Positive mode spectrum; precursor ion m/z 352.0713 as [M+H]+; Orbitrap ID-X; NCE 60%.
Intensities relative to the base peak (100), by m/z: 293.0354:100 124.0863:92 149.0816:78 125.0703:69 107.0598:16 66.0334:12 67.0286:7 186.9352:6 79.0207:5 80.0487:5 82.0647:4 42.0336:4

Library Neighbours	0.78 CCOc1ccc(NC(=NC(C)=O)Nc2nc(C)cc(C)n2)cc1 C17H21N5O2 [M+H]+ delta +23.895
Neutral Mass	351.0654
Formula	C15H15Cl2N5O
Precursor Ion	C15H16Cl2N5O+
Fragments	293.0354 C13H11Cl2N4+; 149.0816 C7H9N4+; 124.0863 C6H10N3+; 107.0598 C6H7N2+; 67.0286 C3H3N2+; 42.0336 C2H4N+
Smiles	CC(=O)N=C(Nc1nc(C)cc(C)n1)Nc1ccc(Cl)cc1Cl
